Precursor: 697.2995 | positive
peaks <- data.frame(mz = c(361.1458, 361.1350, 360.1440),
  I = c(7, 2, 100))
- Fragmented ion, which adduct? [2M+Na]+
- Neutral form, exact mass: 337.1539
- Composition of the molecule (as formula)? C18H19N5O2
- Exercise: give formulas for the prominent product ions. 360.1440 C18H19N5NaO2+
- Which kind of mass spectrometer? Bruker timsTOF Pro 2
- CE: 20 eV
- CCS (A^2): 271.6
